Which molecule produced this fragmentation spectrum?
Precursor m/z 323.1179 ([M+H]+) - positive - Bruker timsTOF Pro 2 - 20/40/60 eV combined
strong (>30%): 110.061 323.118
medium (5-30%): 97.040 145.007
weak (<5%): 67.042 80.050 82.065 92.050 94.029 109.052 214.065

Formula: C14H18N4O3S
Smiles: Cc1ncccc1OC1CCN(S(=O)(=O)c2ccnn2C)C1
Name: 2-methyl-3-({1-[(1-methyl-1H-pyrazol-5-yl)sulfonyl]pyrrolidin-3-yl}oxy)pyridine
